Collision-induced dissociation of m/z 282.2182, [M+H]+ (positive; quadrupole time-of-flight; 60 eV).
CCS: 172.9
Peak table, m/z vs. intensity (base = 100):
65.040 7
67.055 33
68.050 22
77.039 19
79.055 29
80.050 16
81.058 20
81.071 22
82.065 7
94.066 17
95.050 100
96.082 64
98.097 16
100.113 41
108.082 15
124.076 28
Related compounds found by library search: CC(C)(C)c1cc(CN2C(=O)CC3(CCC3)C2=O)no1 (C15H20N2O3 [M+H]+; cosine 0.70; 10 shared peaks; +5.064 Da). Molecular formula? C15H27N3O2. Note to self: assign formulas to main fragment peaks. 124.076 C7H10NO+, 100.113 C6H14N+, 96.082 C6H10N+, 95.050 C6H7O+, 81.071 C6H9+, 79.055 C6H7+, 68.050 C4H6N+, 67.055 C5H7+. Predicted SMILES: C1CCCCN(C(=O)CNC2CCCC2C(=O)NC)C1.
